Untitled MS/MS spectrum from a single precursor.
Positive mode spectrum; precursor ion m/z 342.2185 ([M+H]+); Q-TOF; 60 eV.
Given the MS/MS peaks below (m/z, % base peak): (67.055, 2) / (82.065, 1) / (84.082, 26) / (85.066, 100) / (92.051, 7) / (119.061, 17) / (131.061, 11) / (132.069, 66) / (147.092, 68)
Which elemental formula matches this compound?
C20H27N3O2
Which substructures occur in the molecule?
amide, benzene ring, piperidine, imidazole
SMILES:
CCc1nc2ccccc2n1C1CCN(C(=O)C2OCCC2C)CC1
What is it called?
2-ethyl-1-[1-(3-methyloxolane-2-carbonyl)piperidin-4-yl]-1H-1,3-benzodiazole
